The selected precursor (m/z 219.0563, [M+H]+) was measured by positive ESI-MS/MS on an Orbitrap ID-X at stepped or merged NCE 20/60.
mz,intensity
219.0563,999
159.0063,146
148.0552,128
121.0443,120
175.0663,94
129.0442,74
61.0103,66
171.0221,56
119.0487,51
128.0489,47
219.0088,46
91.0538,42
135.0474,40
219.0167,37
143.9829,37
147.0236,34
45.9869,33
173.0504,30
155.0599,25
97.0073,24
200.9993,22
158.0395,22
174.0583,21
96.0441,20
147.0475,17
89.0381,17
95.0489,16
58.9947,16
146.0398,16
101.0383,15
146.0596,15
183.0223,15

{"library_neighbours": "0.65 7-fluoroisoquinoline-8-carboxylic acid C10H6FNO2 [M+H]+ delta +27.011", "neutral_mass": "218.0492", "formula": "C11H7FN2O2", "precursor_ion": "C11H8FN2O2+", "fragments": "175.0663 C10H8FN2+; 173.0504 C10H6FN2+", "groups": "carboxylic acid, benzene ring, pyrimidine, aryl fluoride", "smiles": "O=C(O)c1ccc(-c2cncnc2)cc1F"}
